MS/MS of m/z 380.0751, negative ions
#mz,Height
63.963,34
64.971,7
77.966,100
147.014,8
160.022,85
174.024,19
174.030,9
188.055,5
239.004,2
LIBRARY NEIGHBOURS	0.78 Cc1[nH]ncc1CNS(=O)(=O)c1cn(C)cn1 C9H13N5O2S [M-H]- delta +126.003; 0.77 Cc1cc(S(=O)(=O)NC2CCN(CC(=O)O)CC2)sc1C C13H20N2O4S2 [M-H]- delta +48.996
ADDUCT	[M-H]-
FORMULA	C16H19N3O4S2
FRAGMENTS	77.966 NO2S-; 64.971 HO2S-; 63.963 O2S-
SMILES	c1(-c2nc(S(=O)(=O)NC3CCN(CC(=O)O)CC3)cs2)ccccc1
INSTRUMENT	Bruker timsTOF Pro 2
COLLISION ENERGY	60 eV
CCS	192.2
